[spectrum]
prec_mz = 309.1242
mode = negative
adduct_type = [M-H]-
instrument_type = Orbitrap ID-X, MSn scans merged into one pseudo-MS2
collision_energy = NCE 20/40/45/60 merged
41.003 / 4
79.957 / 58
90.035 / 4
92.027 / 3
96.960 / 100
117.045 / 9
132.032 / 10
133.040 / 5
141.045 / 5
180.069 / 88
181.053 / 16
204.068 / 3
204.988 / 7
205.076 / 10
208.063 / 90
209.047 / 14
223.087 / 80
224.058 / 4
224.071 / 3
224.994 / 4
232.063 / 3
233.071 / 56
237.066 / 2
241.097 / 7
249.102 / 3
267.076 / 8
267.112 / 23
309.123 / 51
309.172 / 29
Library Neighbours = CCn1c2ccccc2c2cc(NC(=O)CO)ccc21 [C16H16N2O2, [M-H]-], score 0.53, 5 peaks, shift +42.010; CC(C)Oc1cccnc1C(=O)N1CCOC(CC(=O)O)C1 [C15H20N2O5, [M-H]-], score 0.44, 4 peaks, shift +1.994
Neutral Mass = 310.1317
Formula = C18H18N2O3
Fragments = 223.087 C14H11N2O-; 208.063 C13H8N2O-; 180.069 C12H8N2-
Smiles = COc1cccc(C(=O)N2c3ccccc3NC(=O)CC2C)c1
